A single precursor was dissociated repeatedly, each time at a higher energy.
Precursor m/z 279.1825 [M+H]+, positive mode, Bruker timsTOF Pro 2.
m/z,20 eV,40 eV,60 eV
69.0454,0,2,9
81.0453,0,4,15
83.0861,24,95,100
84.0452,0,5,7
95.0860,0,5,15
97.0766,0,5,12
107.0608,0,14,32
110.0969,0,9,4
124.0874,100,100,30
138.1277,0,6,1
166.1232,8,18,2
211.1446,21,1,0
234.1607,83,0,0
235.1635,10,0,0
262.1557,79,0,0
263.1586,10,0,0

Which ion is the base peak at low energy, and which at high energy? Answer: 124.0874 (C6H10N3+) and 83.0861 (C6H11+), respectively.
FRAGMENTS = 262.1557 C14H20N3O2+, 234.1607 C13H20N3O+, 211.1446 C11H19N2O2+, 166.1232 C10H16NO+, 124.0874 C6H10N3+, 107.0608 C6H7N2+, 97.0766 C5H9N2+, 95.0860 C7H11+
FORMULA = C14H22N4O2
SMILES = CC(Cn1cccn1)(NC(=O)C1CCCCC1)C(N)=O
